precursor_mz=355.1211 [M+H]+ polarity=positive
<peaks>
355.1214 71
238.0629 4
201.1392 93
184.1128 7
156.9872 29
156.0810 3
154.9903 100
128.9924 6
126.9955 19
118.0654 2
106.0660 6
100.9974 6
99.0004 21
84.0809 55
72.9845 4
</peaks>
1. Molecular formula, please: C20H19ClN2O2
2. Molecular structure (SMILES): O=C(c1cc(Cl)ccc1O)N1CCC(c2c[nH]c3ccccc23)CC1
3. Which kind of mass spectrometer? Bruker timsTOF Pro 2
4. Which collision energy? stepped 20/40/60 eV
5. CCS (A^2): 189.0
